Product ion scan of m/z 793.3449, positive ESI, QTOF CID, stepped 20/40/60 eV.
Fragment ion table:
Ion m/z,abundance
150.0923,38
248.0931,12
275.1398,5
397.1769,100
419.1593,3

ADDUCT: [2M+H]+
NEUTRAL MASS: 396.1685
PRECURSOR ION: C44H49N4O10+
FRAGMENTS: 397.1769 C22H25N2O5+; 248.0931 C13H14NO4+; 150.0923 C9H12NO+
FORMULA: C22H24N2O5
SMILES: CCOc1ccccc1N1CC(C(=O)N2CCOc3cc(O)ccc3C2)CC1=O
NAME: 1-(2-ethoxyphenyl)-4-(8-hydroxy-2,3,4,5-tetrahydro-1,4-benzoxazepine-4-carbonyl)pyrrolidin-2-one
